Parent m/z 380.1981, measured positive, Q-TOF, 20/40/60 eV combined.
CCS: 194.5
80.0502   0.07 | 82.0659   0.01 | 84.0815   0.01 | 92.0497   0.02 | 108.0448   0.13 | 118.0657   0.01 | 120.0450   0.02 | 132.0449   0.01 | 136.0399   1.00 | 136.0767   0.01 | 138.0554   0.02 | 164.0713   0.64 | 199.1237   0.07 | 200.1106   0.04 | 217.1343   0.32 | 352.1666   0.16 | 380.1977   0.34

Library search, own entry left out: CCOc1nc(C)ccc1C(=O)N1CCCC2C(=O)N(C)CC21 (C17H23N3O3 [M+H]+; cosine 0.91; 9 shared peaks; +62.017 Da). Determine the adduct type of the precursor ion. [M+H]+. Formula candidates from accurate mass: C11H28ClF2N7O3 (-0.5 ppm), C15H30F4NO3P (+2.3 ppm), C22H25N3O3 (+3.2 ppm), C20H22FN7 (-3.3 ppm); 56 CHNOPSFCl formulas within 10 ppm. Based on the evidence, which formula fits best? C22H25N3O3. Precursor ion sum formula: C22H26N3O3+. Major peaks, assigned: 217.1343 C13H17N2O+; 164.0713 C9H10NO2+; 136.0399 C7H6NO2+. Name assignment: 3-[1-(2-ethoxy-6-methylpyridine-3-carbonyl)piperidin-4-yl]-2,3-dihydro-1H-indol-2-one. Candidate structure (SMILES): CCOc1nc(C)ccc1C(=O)N1CCC(C2C(=O)Nc3ccccc32)CC1.
